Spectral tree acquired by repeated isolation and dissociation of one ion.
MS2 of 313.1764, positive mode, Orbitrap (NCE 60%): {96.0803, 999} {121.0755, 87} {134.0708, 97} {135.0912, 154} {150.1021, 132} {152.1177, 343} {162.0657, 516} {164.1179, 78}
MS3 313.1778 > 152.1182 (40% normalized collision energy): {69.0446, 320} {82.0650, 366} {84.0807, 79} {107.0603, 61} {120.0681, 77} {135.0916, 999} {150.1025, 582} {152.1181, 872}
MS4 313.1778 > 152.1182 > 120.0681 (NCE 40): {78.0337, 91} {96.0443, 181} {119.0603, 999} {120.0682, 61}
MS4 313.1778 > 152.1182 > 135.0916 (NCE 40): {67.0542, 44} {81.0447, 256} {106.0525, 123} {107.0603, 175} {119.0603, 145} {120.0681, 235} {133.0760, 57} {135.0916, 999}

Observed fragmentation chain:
C16H21N6O+ -(C8H7N3O)-> C8H14N3+ -(CH6N)-> C7H8N2+
C16H21N6O+ -(C8H7N3O)-> C8H14N3+ -(H3N)-> C8H11N2+
ADDUCT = [M+H]+
FORMULA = C16H20N6O
SMILES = COc1ccc2[nH]c(CN3CCC(c4ncc[nH]4)CC3)nc2n1
